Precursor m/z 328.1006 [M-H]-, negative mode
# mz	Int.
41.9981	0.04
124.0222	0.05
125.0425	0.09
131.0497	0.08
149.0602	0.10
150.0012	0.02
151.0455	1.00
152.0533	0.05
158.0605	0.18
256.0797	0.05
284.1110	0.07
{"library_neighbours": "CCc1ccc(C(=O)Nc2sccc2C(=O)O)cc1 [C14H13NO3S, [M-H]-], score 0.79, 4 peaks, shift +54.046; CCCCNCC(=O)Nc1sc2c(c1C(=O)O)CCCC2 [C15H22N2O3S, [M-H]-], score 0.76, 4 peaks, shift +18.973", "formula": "C18H19NO3S", "diagnostic_ions": "41.9981 = cyanate", "smiles": "O=C(CCc1ccccc1)Nc1sc2c(c1C(=O)O)CCCC2", "instrument": "Orbitrap ID-X", "collision_energy": "NCE 60"}
